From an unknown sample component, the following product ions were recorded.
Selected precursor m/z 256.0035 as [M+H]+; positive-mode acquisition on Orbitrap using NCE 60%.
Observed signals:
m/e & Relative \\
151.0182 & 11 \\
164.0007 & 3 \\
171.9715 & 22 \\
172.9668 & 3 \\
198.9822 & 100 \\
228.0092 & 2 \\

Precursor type [M+H]+; M(neutral) = 256.0035 - 1.0073 = 254.9962 Da.
13 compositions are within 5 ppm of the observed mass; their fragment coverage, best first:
C9H7ClN3O2P -0.9 ppm, 100%
C10H7Cl2N3O -1.5 ppm, 100%
C5H4ClF2N5O3 -3.3 ppm, 100%
C8H3ClFN5O2 +1.2 ppm, 91%
C7H3FN5O3P +1.8 ppm, 91%
Rather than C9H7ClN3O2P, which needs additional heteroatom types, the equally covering C10H7Cl2N3O is selected (-1.5 ppm, RDBE 8).
Consistent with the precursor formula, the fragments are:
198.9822 C8H5Cl2N2+, loss of C2H3NO
171.9715 C7H4Cl2N+, loss of C3H4N2O
164.0007 C7H3ClN3+, loss of C3H5ClO
151.0182 C8H6ClN+, loss of C2H2ClN2O
Likely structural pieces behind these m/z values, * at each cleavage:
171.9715 *Cc1c(N*)ccc(Cl)c1Cl
Superclass/class: Benzodiazines
This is anagrelide (C10H7Cl2N3O): O=C1CN2Cc3c(ccc(Cl)c3Cl)NC2=N1
